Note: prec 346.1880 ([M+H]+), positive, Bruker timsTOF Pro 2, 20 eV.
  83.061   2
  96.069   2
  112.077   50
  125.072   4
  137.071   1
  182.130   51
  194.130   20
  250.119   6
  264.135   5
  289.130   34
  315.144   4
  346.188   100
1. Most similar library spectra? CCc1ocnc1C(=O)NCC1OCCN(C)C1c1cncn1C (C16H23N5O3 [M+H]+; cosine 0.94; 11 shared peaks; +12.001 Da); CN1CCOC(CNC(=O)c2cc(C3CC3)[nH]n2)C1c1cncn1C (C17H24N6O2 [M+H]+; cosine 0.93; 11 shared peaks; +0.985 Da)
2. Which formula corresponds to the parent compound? C17H23N5O3
3. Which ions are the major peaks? 315.144 C16H19N4O3+; 289.130 C14H17N4O3+; 264.135 C13H18N3O3+; 250.119 C12H16N3O3+; 194.130 C10H16N3O+; 182.130 C9H16N3O+; 125.072 C6H9N2O+; 112.077 C6H10NO+
4. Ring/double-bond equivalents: 9
5. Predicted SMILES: CN1CCOC(CNC(=O)c2ncoc2C2CC2)C1c1cncn1C
